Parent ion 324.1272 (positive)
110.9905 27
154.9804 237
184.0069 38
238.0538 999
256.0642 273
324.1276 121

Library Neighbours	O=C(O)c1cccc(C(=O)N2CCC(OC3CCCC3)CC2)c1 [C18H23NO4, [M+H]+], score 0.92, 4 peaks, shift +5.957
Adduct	[M+H]+
Candidate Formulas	C10H20F3NO7 (+2.3 ppm), C16H21NO4S (+2.5 ppm), C9H16ClF2N9 (+4.3 ppm), C17H22FNS2 (+6.7 ppm); 44 CHNOPSFCl formulas within 10 ppm
Formula	C16H21NO4S
Precursor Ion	C16H22NO4S+
Smiles	O=C(O)c1ccc(C(=O)N2CCC(OC3CCCC3)CC2)s1
Instrument	Bruker timsTOF Pro 2
Collision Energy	20 eV
Ccs	181.2
